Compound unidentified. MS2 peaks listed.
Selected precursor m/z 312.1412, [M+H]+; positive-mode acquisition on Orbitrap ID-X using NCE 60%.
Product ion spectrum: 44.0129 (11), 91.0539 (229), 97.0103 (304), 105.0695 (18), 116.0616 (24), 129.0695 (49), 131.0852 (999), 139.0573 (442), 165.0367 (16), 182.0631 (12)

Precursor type [M+H]+; M(neutral) = 312.1412 - 1.0073 = 311.1339 Da.
Formula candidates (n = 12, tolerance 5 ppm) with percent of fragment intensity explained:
C9H19F2N7OS -0.2 ppm, 99%
C19H21NOS -1.5 ppm, 100%
C12H18FN7S +3.5 ppm, 98%
Of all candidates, C19H21NOS explains the product ions best (-1.5 ppm, RDBE 10).
Fragment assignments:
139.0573 C8H11S+, loss of C11H11NO
131.0852 C10H11+, loss of C9H11NOS
129.0695 C10H9+, loss of C9H13NOS
97.0103 C5H5S+, loss of C14H17NO
91.0539 C7H7+, loss of C12H15NOS; benzyl/tropylium
Possible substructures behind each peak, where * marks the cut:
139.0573 *c1csc2c1CCCC2
131.0852 *C1CCCc2ccccc21
129.0695 *C1CCCc2ccccc21
91.0539 *Cc1ccccc1*
With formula C19H21NOS, the structure that explains the spectrum is O=C(NC1CCCc2ccccc21)c1csc2c1CCCC2.
